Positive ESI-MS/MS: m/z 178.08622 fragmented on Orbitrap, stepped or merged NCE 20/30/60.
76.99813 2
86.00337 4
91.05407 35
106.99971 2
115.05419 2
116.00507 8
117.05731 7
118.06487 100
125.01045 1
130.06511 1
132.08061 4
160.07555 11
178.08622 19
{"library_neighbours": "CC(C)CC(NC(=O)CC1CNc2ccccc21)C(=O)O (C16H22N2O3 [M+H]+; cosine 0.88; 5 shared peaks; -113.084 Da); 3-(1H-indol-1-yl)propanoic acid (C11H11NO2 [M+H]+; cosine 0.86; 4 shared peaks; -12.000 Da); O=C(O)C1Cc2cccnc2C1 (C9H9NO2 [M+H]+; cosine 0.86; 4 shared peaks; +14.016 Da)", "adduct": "[M+H]+", "candidate_formulas": "C10H11NO2 (-0.2 ppm), C5H12ClN5 (+4.6 ppm)", "formula": "C10H11NO2", "neutral_losses": "H2O (water) to 160.07555, C2H4O2 (acetic acid) to 118.06487", "smiles": "O=C(O)CC1CNc2ccccc21"}
